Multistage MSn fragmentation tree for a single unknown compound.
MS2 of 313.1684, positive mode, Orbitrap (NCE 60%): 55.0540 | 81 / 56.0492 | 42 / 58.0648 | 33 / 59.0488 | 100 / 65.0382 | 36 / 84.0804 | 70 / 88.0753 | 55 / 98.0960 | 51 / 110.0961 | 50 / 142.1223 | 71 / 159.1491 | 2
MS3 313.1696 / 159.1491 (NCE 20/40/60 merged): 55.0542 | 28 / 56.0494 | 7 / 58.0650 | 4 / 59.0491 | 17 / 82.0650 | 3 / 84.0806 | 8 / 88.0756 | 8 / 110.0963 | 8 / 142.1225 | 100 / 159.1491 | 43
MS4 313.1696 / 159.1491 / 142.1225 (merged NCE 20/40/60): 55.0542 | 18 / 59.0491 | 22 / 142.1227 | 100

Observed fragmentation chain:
C14H25N4O2S+, minus C6H6N2OS gives C8H19N2O+, minus H3N gives C8H16NO+
Ionization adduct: [M+H]+. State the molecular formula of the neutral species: C14H24N4O2S. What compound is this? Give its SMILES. CCCc1nnsc1C(=O)NC1CCN(CCOC)CC1.
